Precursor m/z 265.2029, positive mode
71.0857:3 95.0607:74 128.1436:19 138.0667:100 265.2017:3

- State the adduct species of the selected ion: [M+H]+
- Which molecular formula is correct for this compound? C14H24N4O
- Major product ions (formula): 138.0667 C6H8N3O+, 128.1436 C8H18N+, 95.0607 C5H7N2+
- Notes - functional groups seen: urea, imidazole
- Candidate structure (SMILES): CC(C)C(C)N(C(=O)NCc1nccn1C)C1CC1
- MS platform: Bruker timsTOF Pro 2
- Which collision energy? 20/40/60 eV combined
- Collision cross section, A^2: 166.0
